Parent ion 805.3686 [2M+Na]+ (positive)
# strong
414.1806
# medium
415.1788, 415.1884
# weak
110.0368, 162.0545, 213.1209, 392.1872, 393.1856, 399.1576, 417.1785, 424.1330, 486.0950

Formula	C23H25N3O3
Smiles	C1CC(c2c[nH]c3ccc(OC)cc23)CCN1C(=O)c1ccc(NC(C)=O)cc1
Instrument	Bruker timsTOF Pro 2
Collision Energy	stepped 20/40/60 eV
Ccs	278.8
